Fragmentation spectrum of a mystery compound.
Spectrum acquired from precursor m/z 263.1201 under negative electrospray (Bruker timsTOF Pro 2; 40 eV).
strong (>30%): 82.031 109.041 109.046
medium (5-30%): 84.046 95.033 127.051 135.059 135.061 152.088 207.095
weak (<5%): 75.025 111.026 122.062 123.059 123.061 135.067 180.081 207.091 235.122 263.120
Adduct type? [M-H]-. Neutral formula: C14H17FN2O2. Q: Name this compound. N-[3-(3-fluorophenyl)propyl]-5-oxopyrrolidine-2-carboxamide. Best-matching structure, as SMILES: O=C1CCC(C(=O)NCCCc2cccc(F)c2)N1.
